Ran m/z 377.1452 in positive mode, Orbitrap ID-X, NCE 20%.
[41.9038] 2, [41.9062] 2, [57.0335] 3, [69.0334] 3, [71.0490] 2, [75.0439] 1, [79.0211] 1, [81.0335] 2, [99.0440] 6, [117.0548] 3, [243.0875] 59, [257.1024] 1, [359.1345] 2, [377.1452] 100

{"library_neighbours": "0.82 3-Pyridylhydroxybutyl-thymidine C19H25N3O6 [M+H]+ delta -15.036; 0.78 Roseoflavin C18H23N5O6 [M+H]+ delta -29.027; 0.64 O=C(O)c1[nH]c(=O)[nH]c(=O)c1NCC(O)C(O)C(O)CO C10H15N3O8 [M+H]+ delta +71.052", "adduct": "[M+H]+", "neutral_mass": "376.1383", "candidate_formulas": "C17H20N4O6 (-1.0 ppm), C13H24F3N2O5P (+1.1 ppm), C11H29N4O4PS2 (+3.0 ppm), C18H24N4OS2 (-3.3 ppm), C18H30ClO2PS (-3.6 ppm); 54 CHNOPSFCl formulas within 5 ppm", "formula": "C17H20N4O6", "class": "Pteridines and derivatives / Alloxazines and isoalloxazines", "smiles": "Cc1cc2nc3c(=O)[nH]c(=O)nc-3n(CC(O)C(O)C(O)CO)c2cc1C", "name": "riboflavin", "reported_from": "Eremothecium gossypii, Homo sapiens, Formica polyctena, among others"}
